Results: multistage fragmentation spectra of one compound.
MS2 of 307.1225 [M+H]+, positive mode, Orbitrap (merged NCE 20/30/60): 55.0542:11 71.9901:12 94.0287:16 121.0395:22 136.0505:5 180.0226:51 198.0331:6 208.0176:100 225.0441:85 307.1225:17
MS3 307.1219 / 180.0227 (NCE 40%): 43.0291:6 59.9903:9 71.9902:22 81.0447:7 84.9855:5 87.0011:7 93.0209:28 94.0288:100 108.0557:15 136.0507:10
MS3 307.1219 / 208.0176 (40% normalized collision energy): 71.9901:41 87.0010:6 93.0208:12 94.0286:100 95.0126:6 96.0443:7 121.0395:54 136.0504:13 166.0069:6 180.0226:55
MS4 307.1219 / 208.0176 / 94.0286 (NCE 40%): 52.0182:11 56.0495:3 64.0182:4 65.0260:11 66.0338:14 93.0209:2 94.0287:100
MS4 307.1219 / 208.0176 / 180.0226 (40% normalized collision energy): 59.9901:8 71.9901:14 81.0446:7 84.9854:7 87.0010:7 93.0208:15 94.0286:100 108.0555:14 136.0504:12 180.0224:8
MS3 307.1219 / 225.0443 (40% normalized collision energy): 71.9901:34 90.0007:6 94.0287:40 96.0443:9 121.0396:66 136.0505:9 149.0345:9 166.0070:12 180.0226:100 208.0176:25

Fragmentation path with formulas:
C14H19N4O2S+, minus C7H13NO gives C7H6N3OS+
C14H19N4O2S+, minus C6H13N gives C8H6N3O2S+, minus CO gives C7H6N3OS+
C14H19N4O2S+, minus C6H10 gives C8H9N4O2S+
formula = C14H18N4O2S
smiles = NC(=O)CSc1nnc(-c2ccco2)n1C1CCCCC1
